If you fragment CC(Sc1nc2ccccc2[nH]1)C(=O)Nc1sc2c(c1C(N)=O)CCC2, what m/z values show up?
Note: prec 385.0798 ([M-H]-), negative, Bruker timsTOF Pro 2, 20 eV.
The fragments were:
Product m/z | 111.027 | 138.038 | 147.056 | 149.018 | 181.044 | 203.029 | 280.055 | 367.069 | 385.081
int | 5 | 93 | 22 | 4 | 100 | 66 | 2 | 14 | 36
ion | - | C7H8NS- | - | C7H5N2S- | C8H9N2OS- | C10H7N2OS- | - | C18H15N4OS2- | C18H17N4O2S2-
